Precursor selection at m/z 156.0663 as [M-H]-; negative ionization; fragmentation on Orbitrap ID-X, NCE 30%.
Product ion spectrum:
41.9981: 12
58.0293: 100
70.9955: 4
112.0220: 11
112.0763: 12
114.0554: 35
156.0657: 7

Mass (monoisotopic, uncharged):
157.0739
Elemental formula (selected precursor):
C7H10NO3-
Major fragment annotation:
114.0554 C5H8NO2-; 112.0763 C6H10NO-; 58.0293 C2H4NO-
What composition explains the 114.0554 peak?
C5H8NO2-
Which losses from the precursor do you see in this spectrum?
C2H2O (ketene) to 114.0554, CO2 (carbon dioxide) to 112.0763
Any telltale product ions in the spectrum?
41.9981 = cyanate
Which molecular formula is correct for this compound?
C7H11NO3
What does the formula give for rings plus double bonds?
3
Groups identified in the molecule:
carboxylic acid, amide, pyrrolidine
Annotated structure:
CC(=O)N1CCC(C(=O)O)C1
Chemical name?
1-acetylpyrrolidine-3-carboxylic acid
